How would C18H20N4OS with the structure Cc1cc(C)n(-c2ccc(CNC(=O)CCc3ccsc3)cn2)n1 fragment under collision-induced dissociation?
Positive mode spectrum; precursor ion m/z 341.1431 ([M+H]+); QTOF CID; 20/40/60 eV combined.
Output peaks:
#;m/z;norm. int.;Annotation
1;97.0110;5;C5H5S+
2;118.0655;5;
3;143.0736;11;
4;145.0770;6;C9H9N2+
5;158.0881;3;
6;159.0926;10;
7;169.0773;6;C11H9N2+
8;174.1034;6;C10H12N3+
9;186.1037;92;C11H12N3+
10;201.1143;8;C11H13N4+
11;341.1436;100;C18H21N4OS+
